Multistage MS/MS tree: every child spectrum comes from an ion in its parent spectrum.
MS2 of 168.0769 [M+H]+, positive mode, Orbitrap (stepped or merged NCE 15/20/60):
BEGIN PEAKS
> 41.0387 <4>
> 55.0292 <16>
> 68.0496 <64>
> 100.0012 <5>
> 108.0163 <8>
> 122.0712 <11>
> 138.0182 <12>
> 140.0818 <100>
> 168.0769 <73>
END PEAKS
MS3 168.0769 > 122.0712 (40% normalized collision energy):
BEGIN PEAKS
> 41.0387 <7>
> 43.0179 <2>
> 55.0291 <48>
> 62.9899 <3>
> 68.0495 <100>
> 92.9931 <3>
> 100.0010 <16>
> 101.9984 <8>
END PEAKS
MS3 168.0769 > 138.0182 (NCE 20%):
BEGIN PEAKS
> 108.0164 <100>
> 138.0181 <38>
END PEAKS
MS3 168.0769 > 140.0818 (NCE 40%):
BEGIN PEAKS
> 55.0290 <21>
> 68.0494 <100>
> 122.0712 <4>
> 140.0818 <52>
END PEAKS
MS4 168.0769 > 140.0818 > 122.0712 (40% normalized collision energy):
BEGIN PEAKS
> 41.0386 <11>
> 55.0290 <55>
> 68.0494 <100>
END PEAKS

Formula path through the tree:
C7H10N3O2+ -(CH2O2)-> C6H8N3+
C7H10N3O2+ -(CO)-> C6H10N3O+ -(H2O)-> C6H8N3+
formula	C7H9N3O2
smiles	c1(CC(=O)O)nc(C2CC2)n[nH]1
